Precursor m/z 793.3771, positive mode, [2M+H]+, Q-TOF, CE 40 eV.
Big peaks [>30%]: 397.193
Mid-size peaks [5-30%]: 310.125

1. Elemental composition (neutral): C23H25FN2O3
2. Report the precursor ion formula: C46H51F2N4O6+
